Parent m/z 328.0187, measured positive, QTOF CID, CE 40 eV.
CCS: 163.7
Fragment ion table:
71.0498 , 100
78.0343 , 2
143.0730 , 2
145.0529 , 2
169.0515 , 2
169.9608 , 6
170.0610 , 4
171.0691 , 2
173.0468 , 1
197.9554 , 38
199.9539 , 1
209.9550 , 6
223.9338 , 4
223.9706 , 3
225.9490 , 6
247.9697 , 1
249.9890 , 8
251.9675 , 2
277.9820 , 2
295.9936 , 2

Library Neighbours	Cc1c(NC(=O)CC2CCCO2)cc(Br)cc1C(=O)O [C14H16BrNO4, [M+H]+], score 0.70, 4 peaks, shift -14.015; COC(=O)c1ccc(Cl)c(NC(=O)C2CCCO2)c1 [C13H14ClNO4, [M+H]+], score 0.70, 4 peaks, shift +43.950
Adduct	[M+H]+
Neutral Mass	327.0106
Formula	C13H14BrNO4
Precursor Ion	C13H15BrNO4+
Smiles	COC(=O)c1ccc(Br)cc1NC(=O)C1CCCO1
